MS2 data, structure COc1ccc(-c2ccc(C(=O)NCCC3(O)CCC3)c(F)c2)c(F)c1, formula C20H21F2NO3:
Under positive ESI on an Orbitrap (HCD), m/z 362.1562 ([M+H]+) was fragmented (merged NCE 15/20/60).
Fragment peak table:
79.054	13
81.070	11
204.038	21
219.062	13
232.034	6
247.057	100
264.083	8
344.146	66
